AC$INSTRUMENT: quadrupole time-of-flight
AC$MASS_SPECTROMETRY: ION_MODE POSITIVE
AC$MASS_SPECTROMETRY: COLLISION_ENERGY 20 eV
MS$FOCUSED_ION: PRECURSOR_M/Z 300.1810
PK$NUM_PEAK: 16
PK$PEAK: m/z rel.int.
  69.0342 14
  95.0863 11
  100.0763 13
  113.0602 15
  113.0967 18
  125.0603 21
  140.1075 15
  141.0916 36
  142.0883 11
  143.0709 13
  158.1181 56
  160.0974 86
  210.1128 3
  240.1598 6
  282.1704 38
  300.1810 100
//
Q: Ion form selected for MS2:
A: [M+H]+
Q: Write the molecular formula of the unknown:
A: C15H25NO5
Q: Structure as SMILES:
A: O=C(O)CC1(NC(=O)C2CCOC2C(C)C)CCOCC1
